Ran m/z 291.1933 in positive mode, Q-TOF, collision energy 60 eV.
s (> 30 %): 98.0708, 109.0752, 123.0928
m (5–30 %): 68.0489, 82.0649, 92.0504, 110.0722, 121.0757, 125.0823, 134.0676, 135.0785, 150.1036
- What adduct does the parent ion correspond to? [M+H]+
- What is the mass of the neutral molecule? 290.1855
- Which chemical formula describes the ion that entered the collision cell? C14H23N6O+
- Determine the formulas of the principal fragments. 150.1036 C8H12N3+; 125.0823 C5H9N4+; 123.0928 C7H11N2+; 109.0752 C6H9N2+; 98.0708 C4H8N3+
- Annotate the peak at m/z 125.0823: C5H9N4+
- Which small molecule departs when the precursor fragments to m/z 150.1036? C6H11N3O
- Elemental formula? C14H22N6O
- How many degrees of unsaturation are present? 7
- Which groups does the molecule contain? tertiary amine, morpholine, pyrazole
- Candidate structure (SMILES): C1OCCN(Cc2n[nH]c(CC)n2)C1c1c(C)n[nH]c1C
- Compound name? 3-(3,5-dimethyl-1H-pyrazol-4-yl)-4-[(5-ethyl-1H-1,2,4-triazol-3-yl)methyl]morpholine
